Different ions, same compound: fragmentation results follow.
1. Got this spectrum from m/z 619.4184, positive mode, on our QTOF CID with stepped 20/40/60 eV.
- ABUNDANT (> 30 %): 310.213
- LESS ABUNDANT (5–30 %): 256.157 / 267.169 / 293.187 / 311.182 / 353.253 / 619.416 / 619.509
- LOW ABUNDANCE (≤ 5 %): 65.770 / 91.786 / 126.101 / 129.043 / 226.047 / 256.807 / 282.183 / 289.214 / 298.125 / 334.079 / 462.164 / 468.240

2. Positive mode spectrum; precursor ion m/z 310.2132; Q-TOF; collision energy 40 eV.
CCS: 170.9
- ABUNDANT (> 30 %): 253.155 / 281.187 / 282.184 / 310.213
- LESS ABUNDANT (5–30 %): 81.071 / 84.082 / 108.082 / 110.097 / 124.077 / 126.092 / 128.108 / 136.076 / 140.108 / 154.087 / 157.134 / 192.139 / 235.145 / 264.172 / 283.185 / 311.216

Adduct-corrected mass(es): 309.2056 from 619.4184 as [2M+H]+; 309.2059 from 310.2132 as [M+H]+.
Formula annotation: C16H27N3O3. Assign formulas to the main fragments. from the [M+H]+ precursor, 282.184 C14H24N3O3+; 281.187 C15H25N2O3+; 264.172 C14H22N3O2+; 253.155 C13H21N2O3+; 235.145 C13H19N2O2+. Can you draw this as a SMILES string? C(=O)(N1CC(C)(C)OC2(CNC2)C1)C1(C2(O)CNC2)CCC1.
